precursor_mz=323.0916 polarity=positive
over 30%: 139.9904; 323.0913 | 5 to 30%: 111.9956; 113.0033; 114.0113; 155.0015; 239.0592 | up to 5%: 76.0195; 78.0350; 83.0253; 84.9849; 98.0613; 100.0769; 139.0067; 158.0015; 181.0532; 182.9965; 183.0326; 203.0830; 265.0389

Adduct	[M+H]+
Neutral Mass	322.0833
Candidate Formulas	C13H7FN10 (+1.3 ppm), C14H15ClN4O3 (+3.3 ppm), C14H15ClF4N2 (-5.2 ppm), C10H21Cl2FN2O4 (-6.0 ppm), C23H14S (+8.4 ppm); 85 CHNOPSFCl formulas within 10 ppm
Formula	C14H15ClN4O3
Fragments	239.0592 C11H12ClN2O2+; 139.9904 C6H3ClNO+; 111.9956 C5H3ClN+
Smiles	C(=O)(c1ccncc1Cl)N1CCOC(C)C1c1nc(C)no1
Name	(2R,3S)-4-(3-chloropyridine-4-carbonyl)-2-methyl-3-(3-methyl-1,2,4-oxadiazol-5-yl)morpholine
Instrument	Bruker timsTOF Pro 2
Collision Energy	20/40/60 eV combined
Ccs	171.7
